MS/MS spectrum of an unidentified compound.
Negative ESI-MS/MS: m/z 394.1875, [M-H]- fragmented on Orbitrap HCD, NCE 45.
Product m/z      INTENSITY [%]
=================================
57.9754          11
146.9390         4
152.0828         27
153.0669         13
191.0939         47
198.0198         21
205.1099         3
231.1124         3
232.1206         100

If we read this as [M-H]-, the neutral should be 394.1875 + 1.0073 = 395.1948 Da.
With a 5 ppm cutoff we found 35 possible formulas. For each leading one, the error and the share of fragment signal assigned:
C16H26ClN9O -0.3 ppm, 94%
C21H25N5O3 -2.4 ppm, 94%
C12H27FN9O3P -2.7 ppm, 94%
Result: C21H25N5O3 (-2.4 ppm, RDBE 12). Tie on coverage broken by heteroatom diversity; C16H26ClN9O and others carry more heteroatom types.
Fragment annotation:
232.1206 C11H14N5O-, loss of C10H10O2
205.1099 C10H13N4O-, loss of C11H11NO2
191.0939 C9H11N4O-, loss of C12H13NO2
152.0828 C7H10N3O-, loss of C14H14N2O2
Give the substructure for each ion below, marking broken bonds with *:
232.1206 *Nc1cc(C)nn1-c1nc(=O)cc(CCC)[nH]1
191.0939 *Cc1cc(=O)nc(-n2nc(C)cc2*)[nH]1
152.0828 *CCC(=O)Nc1cc(C)nn1*
Answer: C21H25N5O3, CCCc1cc(=O)nc(-n2nc(C)cc2NC(=O)CCc2ccc(OC)cc2)[nH]1
